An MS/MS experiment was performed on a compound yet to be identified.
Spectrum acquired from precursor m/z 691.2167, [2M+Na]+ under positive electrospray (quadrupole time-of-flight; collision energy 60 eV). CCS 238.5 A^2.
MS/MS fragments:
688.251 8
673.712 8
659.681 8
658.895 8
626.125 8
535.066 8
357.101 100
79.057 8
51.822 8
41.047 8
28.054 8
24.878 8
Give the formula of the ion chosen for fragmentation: C28H34F6N4NaO8+. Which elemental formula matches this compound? C14H17F3N2O4. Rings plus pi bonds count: 6. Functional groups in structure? amide, alcohol, methoxy, pyridine, pyrrolidine, trifluoromethyl. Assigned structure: COC1CC(CO)N(C(=O)c2cccc(OCC(F)(F)F)n2)C1. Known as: [(2S,4S)-4-methoxy-1-[6-(2,2,2-trifluoroethoxy)pyridine-2-carbonyl]pyrrolidin-2-yl]methanol.
